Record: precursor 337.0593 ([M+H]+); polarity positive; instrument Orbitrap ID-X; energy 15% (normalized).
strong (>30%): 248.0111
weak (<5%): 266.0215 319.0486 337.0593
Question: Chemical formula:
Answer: C15H13ClN2O5
Question: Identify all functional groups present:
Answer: carboxylic acid, amide, benzene ring, furan, aryl chloride
Question: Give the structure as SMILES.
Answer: C(=O)(Nc1ccc(C(=O)NCCC(=O)O)cc1)c1ccc(Cl)o1
